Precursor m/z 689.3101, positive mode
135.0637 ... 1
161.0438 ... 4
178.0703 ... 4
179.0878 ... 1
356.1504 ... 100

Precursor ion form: [2M+Na]+
Provide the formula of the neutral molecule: C16H20FN5O2
Which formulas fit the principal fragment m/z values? 178.0703 C5H9N5NaO+, 161.0438 C5H6N4NaO+
Rings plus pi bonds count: 9
Give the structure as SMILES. Cn1cnc(CNC(=O)NC2CC(C)(C)Oc3cc(F)ccc32)n1
What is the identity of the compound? 1-(7-fluoro-2,2-dimethyl-3,4-dihydro-2H-1-benzopyran-4-yl)-3-[(1-methyl-1H-1,2,4-triazol-3-yl)methyl]urea
Which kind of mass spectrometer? Bruker timsTOF Pro 2
Collision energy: 60 eV
Collision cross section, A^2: 250.8
